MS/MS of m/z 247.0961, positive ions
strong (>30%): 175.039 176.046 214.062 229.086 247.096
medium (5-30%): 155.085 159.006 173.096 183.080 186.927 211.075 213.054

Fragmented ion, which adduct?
[M+H]+
Give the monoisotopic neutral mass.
246.0892
Which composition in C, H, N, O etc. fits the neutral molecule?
C14H14O4
Identify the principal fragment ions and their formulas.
229.086 C14H13O3+; 214.062 C13H10O3+; 175.039 C10H7O3+
Based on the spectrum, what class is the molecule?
Phenylpropanoids and polyketides > Coumarins and derivatives > Pyranocoumarins
List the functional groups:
alcohol, benzene ring
Proposed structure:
CC1(C)Oc2cc3oc(=O)ccc3cc2CC1O
Q: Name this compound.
Decursinol, (-)-
Which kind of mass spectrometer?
Orbitrap ID-X
Collision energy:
NCE 45%
